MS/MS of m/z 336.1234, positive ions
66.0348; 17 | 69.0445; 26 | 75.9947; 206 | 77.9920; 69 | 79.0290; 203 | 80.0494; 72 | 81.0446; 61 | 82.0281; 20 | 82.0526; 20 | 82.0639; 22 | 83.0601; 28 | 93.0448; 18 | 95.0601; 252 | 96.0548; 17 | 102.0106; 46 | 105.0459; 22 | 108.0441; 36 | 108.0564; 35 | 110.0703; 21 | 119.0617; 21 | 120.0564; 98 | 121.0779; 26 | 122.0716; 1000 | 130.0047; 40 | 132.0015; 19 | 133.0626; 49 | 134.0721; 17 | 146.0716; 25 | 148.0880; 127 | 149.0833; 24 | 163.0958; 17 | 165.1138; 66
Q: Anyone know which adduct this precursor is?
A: [M+H]+
Q: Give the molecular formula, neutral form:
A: C15H18ClN5O2
Q: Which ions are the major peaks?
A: 165.1138 C8H13N4+; 122.0716 C6H8N3+; 120.0564 C6H6N3+; 95.0601 C5H7N2+; 81.0446 C4H5N2+; 80.0494 C5H6N+; 79.0290 C4H3N2+; 75.9947 C2H3ClN+
Q: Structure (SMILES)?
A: Cc1noc(Cl)c1CCC(=O)N1CCN(c2cnccn2)CC1
Q: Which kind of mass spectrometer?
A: Bruker timsTOF Pro 2
Q: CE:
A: 60 eV
Q: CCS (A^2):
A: 164.2
